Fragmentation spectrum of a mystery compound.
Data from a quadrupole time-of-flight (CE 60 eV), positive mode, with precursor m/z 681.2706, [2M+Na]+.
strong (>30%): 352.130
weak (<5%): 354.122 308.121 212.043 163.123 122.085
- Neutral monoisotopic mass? 329.1409
- Which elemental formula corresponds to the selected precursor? C28H46N6NaO8S2+
- Fragment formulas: 352.130 C14H23N3NaO4S+
- Which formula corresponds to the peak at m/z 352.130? C14H23N3NaO4S+
- What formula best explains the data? C14H23N3O4S
- Double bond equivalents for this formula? 5
- Which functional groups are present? alcohol; sulfonamide; imidazole
- Known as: N-[(1R,3R)-3-hydroxy-7-oxaspiro[3.5]nonan-1-yl]-1-(propan-2-yl)-1H-imidazole-4-sulfonamide
- SMILES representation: CC(C)n1cnc(S(=O)(=O)NC2CC(O)C23CCOCC3)c1
